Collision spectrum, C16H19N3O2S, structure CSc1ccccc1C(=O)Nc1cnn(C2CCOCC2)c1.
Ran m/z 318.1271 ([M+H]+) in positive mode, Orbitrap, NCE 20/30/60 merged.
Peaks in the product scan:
43.0177; 0.045 | 44.9791; 0.124 | 55.0540; 0.054 | 57.0697; 0.036 | 67.0539; 0.082 | 123.0260; 0.069 | 151.0211; 1.000 | 234.0696; 0.046 | 246.0697; 0.075 | 318.1269; 0.215
